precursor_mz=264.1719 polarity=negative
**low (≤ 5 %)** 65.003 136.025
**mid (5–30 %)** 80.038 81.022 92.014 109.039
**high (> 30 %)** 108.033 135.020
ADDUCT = [M-H]-
NEUTRAL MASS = 265.1790
CANDIDATE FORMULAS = C14H23N3O2 (+0.6 ppm), C7H23N9S (-2.0 ppm), C12H28NO3P (-5.7 ppm); 8 CHNOPSFCl formulas within 10 ppm
FORMULA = C14H23N3O2
FRAGMENTS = 135.020 C6H3N2O2-; 108.033 C5H4N2O-; 92.014 C5H2NO-; 81.022 C4H3NO-; 80.038 C4H4N2-
GROUPS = amide; primary amine; pyridine
SMILES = CCCOc1cncc(NC(=O)C(C)(N)CCC)c1
INSTRUMENT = Bruker timsTOF Pro 2
COLLISION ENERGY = 60 eV
CCS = 171.1
